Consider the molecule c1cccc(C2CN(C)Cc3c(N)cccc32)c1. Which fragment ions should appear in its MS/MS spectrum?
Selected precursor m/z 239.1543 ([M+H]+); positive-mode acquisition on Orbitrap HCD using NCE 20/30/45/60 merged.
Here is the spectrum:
44.0493[28] "C2H6N+"
91.0539[13] "C7H7+"
118.0648[9] "C8H8N+"
180.0805[5] "C13H10N+"
181.0883[5] "C13H11N+"
196.1117[20] "C14H14N+"
208.1118[6] "C15H14N+"
239.1537[100] "C16H19N2+"
